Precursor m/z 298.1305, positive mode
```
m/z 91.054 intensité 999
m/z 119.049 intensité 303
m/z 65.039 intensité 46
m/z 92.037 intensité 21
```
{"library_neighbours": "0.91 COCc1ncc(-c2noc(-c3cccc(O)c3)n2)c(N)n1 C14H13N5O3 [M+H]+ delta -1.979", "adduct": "[M+H]+", "formula": "C15H15N5O2", "precursor_ion": "C15H16N5O2+", "name": "2-(methoxymethyl)-5-[5-(3-methylphenyl)-1,2,4-oxadiazol-3-yl]pyrimidin-4-amine", "smiles": "COCc1ncc(-c2noc(-c3cccc(C)c3)n2)c(N)n1", "instrument": "Bruker timsTOF Pro 2", "collision_energy": "60 eV", "ccs": "170.0"}
